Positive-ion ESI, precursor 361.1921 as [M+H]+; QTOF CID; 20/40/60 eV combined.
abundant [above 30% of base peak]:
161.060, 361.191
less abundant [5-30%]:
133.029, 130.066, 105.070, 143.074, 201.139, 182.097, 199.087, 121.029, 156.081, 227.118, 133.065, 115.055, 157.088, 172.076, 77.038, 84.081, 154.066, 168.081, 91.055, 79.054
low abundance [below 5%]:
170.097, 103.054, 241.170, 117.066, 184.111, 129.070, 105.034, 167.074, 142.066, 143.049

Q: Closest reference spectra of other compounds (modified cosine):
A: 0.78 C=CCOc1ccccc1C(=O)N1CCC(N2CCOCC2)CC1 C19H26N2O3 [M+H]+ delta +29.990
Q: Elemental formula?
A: C23H24N2O2
Q: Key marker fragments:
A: 130.066 = indolylmethyl (quinolinium)
Q: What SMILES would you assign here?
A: C=CCOc1ccccc1C(=O)N1CCC(c2c[nH]c3ccccc23)CC1
